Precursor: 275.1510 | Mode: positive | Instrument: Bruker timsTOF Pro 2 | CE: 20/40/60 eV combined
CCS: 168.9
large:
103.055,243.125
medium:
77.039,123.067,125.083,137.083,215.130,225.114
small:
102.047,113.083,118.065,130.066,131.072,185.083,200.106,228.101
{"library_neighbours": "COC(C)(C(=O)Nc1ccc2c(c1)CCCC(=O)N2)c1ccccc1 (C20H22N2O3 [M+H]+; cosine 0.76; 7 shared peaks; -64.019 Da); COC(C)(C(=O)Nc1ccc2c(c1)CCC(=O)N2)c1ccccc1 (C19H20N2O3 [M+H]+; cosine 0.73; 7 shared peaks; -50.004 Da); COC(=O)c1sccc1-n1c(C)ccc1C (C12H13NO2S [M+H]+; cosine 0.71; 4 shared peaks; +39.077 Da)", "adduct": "[M+H]+", "candidate_formulas": "C14H18N4O2 (+2.7 ppm), C12H23N2O3P (-3.3 ppm), C14H26OS2 (+4.4 ppm), C11H22ClF3N2 (+5.0 ppm); 13 CHNOPSFCl formulas within 10 ppm", "formula": "C14H18N4O2", "precursor_ion": "C14H19N4O2+", "rdbe": "8", "groups": "amide; methoxy; benzene ring", "smiles": "COC(C)(C(=O)Nc1nc(C)n(C)n1)c1ccccc1", "name": "N-(1,5-dimethyl-1H-1,2,4-triazol-3-yl)-2-methoxy-2-phenylpropanamide"}
